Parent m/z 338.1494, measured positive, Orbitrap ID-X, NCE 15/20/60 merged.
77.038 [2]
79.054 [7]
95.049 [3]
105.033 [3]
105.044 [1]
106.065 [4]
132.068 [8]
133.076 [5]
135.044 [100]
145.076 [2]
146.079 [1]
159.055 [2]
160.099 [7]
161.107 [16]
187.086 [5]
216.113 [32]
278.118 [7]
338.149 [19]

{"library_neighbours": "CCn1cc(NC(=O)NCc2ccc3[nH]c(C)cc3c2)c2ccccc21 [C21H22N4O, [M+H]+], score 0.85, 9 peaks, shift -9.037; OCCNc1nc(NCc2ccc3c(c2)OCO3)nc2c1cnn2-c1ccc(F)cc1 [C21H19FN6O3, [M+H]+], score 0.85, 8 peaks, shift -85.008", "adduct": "[M+H]+", "formula": "C19H19N3O3", "precursor_ion": "C19H20N3O3+", "groups": "urea, benzene ring, indole", "smiles": "c1cccc2c1c(NC(=O)NCc1ccc3c(c1)OCO3)cn2CC"}
